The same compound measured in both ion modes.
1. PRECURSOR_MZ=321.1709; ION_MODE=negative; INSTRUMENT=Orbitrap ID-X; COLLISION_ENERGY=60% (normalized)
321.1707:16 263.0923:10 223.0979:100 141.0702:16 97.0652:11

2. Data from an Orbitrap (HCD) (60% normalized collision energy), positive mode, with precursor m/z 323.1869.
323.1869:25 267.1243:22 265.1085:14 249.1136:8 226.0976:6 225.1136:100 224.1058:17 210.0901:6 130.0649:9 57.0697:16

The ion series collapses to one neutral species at 322.1782 from 321.1709 as [M-H]-, 322.1796 from 323.1869 as [M+H]+.
Formula	C19H22N4O
Fragments	from the [M-H]- precursor, 263.0923 C15H11N4O-; 223.0979 C13H11N4-; 97.0652 C6H9O-
Smiles	CC(C)(C)CC(=O)Nc1cccc(-c2nc3ncccn3c2C)c1
